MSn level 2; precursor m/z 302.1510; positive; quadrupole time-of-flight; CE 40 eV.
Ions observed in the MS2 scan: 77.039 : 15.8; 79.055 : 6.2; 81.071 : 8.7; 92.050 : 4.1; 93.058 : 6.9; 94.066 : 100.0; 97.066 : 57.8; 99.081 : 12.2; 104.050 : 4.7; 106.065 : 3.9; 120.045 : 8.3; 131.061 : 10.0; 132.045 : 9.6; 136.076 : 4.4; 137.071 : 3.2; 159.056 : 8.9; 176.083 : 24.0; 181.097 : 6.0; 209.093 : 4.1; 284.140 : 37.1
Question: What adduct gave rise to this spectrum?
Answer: [M+H]+
Question: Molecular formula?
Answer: C16H19N3O3
Question: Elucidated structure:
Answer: CC1COCCC1c1nc(CC(=O)Nc2ccccc2)no1
Question: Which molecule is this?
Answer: 2-[5-(3-methyloxan-4-yl)-1,2,4-oxadiazol-3-yl]-N-phenylacetamide
